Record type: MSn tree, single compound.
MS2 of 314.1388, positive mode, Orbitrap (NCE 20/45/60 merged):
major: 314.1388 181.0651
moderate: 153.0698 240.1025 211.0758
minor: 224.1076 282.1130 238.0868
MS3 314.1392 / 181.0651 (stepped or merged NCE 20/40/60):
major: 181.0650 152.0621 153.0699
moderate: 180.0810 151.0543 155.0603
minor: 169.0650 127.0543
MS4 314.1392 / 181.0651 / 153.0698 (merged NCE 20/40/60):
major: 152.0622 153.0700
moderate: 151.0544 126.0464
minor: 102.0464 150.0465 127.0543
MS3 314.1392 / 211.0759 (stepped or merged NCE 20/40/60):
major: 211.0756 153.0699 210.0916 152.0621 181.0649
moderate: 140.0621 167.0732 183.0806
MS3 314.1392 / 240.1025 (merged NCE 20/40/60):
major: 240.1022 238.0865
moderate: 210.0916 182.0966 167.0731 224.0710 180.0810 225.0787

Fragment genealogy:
C18H20NO4+, minus C5H11NO3 gives C13H9O+, minus CO gives C12H9+
C18H20NO4+, minus C4H9NO2 gives C14H11O2+
C18H20NO4+, minus C3H6O2 gives C15H14NO2+
ADDUCT	[M+H-H2O]+
FORMULA	C18H21NO5
CLASS	Tazettine-type amaryllidaceae alkaloids
SMILES	COC1C=CC23c4cc5c(cc4COC2(O)CN(C)C3C1)OCO5
NAME	Tazettine
MAIN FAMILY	Amaryllidaceae
